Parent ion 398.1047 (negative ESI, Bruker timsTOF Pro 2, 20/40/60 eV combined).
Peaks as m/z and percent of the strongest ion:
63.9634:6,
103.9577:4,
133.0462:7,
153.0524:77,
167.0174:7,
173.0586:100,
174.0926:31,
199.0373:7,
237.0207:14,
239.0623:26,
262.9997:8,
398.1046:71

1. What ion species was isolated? [M-H]-
2. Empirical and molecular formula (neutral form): C19H20F3NO3S
3. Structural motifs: amide, sulfone, benzene ring, trifluoromethyl
4. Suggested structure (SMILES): c1(C(C)C)cccc(NC(=O)CS(=O)(=O)Cc2ccccc2C(F)(F)F)c1
